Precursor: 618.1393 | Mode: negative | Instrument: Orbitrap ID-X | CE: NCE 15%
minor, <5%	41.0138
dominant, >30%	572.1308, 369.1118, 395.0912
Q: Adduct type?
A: [M+HCOO]-
Q: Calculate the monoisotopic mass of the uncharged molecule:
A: 573.1406
Q: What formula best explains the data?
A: C25H22F3N7O4S
Q: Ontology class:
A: Organic nitrogen compounds > Organonitrogen compounds > Amines
Q: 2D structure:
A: O=C(Nc1ccc(OC(F)(F)F)cc1)Nc1ccc(N(C)c2ccnc(Nc3cccc(S(N)(=O)=O)c3)n2)cc1
